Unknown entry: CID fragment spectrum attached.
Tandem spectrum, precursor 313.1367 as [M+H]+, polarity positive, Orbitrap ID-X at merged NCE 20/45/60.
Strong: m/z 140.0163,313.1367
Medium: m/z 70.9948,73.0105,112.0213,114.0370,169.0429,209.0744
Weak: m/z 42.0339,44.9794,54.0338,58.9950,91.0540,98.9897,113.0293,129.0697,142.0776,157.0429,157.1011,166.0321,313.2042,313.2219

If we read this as [M+H]+, the neutral should be 313.1367 - 1.0073 = 312.1294 Da.
Candidate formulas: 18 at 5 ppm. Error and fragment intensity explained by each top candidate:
C8H18F2N8OS +0.6 ppm, 86%
C18H20N2OS -0.7 ppm, 100%
C15H21FN2O2S -4.3 ppm, 100%
Parsimony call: C18H20N2OS (-0.7 ppm, RDBE 10) beats C15H21FN2O2S, which covers the fragments equally but needs more heteroatom kinds.
Subformula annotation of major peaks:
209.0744 C10H13N2OS+, loss of C8H8
169.0429 C7H9N2OS+, loss of C11H12
140.0163 C6H6NOS+, loss of C12H15N
114.0370 C5H8NS+, loss of C13H13NO
112.0213 C5H6NS+, loss of C13H15NO
Possible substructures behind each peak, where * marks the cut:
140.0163 *C(=O)c1sc(C)nc1C
114.0370 *c1sc(C)nc1C
112.0213 *c1sc(C)nc1C
We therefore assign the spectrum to Cc1nc(C)c(C(=O)N2CC3(CC(c4ccccc4)C3)C2)s1, a compound of formula C18H20N2OS.
